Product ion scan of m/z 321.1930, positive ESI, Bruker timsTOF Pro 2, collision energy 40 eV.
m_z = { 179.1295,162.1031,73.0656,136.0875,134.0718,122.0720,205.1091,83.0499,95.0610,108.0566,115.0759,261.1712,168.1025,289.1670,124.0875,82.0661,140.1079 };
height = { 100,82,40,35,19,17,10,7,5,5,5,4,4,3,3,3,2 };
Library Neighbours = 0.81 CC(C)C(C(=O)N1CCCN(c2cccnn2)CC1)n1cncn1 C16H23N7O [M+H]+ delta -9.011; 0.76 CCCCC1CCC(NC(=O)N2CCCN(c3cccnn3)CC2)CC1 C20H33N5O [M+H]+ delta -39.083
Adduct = [M+H]+
Formula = C16H24N4O3
Fragments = 205.1091 C10H13N4O+, 179.1295 C9H15N4+, 162.1031 C9H12N3+, 136.0875 C7H10N3+, 134.0718 C7H8N3+, 122.0720 C6H8N3+, 83.0499 C5H7O+, 73.0656 C4H9O+
Smiles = N1(c2cccnn2)CCCN(C(=O)C(C)(C)CC(=O)OC)CC1
